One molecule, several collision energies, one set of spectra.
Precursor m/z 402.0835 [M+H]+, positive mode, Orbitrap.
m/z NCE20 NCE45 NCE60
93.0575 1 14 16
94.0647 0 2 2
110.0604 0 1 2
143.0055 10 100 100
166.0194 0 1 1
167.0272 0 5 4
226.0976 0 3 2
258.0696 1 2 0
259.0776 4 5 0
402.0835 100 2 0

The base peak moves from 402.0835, C20H18ClFN3OS+, at the lowest energy to 143.0055, C7H5ClF+, at the highest.
Fragments	143.0055 C7H5ClF+; 93.0575 C6H7N+
Formula	C20H17ClFN3OS
Smiles	C1CCc2c(SCc3c(F)cccc3Cl)nc(=O)n(Cc3ccccn3)c21
